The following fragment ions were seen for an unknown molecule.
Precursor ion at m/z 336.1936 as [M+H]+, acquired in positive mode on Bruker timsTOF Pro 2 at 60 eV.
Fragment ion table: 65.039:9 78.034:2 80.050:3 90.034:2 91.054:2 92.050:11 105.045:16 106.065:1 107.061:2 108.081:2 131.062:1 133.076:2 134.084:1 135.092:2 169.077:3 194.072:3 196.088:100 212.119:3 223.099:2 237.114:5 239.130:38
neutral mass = 335.1858
precursor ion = C18H22N7+
fragments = 239.130 C14H15N4+, 237.114 C14H13N4+, 196.088 C12H10N3+, 105.045 C6H5N2+
formula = C18H21N7
rdbe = 12
groups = aniline nitrogen, pyridine, pyrimidine
smiles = CCc1nncn1CCNc1nc(-c2cccnc2)nc2c1CCC2
